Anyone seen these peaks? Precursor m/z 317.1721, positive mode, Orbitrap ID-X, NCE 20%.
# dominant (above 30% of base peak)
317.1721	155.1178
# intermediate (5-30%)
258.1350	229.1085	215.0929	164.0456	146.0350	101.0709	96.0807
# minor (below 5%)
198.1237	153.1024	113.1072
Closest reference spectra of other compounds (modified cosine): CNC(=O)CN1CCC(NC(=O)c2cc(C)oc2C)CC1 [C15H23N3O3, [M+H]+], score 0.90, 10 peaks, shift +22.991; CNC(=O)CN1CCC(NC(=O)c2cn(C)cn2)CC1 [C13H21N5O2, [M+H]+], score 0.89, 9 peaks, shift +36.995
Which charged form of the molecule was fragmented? [M+H]+
From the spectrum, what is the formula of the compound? C15H20N6O2
What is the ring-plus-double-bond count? 9
Canonical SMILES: CNC(=O)CN1CCC(NC(=O)c2cnn3cccnc23)CC1
